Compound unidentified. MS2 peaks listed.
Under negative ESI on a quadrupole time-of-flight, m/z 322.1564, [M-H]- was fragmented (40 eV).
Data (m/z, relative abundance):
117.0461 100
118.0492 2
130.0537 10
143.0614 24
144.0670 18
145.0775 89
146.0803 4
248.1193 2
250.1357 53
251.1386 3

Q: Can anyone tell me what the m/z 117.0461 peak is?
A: C7H5N2-
Q: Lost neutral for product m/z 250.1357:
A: C3H4O2
Q: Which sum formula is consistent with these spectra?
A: C19H21N3O2
Q: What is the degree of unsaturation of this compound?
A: 11
Q: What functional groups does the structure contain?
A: carboxylic acid, secondary amine, benzene ring, imidazole
Q: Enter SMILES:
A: CCn1c(C(C)NCc2cccc(C(=O)O)c2)nc2ccccc21
